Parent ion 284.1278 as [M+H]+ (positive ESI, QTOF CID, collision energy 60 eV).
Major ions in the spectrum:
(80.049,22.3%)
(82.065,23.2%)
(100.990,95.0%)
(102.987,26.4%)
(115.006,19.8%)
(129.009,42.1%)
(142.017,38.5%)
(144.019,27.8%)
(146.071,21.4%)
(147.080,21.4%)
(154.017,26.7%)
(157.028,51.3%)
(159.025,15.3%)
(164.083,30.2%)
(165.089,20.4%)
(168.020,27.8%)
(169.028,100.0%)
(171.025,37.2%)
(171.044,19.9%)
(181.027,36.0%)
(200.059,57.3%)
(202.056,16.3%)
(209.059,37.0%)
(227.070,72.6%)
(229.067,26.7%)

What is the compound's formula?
C12H18ClN5O
Any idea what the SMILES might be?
c1(N2CCC3OCCN(C)C3C2)ncnc(N)c1Cl
